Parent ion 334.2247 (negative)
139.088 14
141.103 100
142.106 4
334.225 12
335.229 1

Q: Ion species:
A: [M-H]-
Q: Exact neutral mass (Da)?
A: 335.2321
Q: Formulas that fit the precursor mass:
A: C17H29N5O2 (-0.4 ppm), C17H37NOS2 (+1.0 ppm), C12H30ClN9 (+2.1 ppm), C16H33NO6 (+3.5 ppm), C16H34ClN3O2 (-5.9 ppm); 9 CHNOPSFCl formulas within 10 ppm
Q: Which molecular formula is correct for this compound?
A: C17H29N5O2
Q: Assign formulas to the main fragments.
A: 141.103 C7H13N2O-; 139.088 C7H11N2O-
Q: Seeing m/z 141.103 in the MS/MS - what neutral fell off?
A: C10H15N3O
Q: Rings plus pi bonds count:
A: 6
Q: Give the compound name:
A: N-[3-(3,5-dimethyl-1H-pyrazol-1-yl)-2-methylpropyl]-3-acetamidopiperidine-1-carboxamide
Q: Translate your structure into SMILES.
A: CC(=O)NC1CCCN(C(=O)NCC(C)Cn2nc(C)cc2C)C1
Q: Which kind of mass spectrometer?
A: Bruker timsTOF Pro 2
Q: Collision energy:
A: stepped 20/40/60 eV
Q: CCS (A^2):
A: 185.1
